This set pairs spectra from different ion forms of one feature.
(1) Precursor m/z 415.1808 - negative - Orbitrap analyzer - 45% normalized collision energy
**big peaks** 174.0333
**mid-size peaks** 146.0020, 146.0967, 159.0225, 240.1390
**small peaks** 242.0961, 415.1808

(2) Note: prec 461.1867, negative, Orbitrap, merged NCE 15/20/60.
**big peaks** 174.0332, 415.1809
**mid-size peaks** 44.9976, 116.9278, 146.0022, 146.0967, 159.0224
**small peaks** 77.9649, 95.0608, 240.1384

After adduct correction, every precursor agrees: 416.1881 from 415.1808 as [M-H]-; 416.1885 from 461.1867 as [M+HCOO]-.
Formula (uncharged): C21H28N4O3S. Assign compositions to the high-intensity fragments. from the [M+HCOO]- precursor, 415.1809 C21H27N4O3S-, 77.9649 NO2S-. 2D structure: CCn1cnc(S(=O)(=O)N2CCC(C(=O)Nc3cccc4c3CCCC4)CC2)c1.
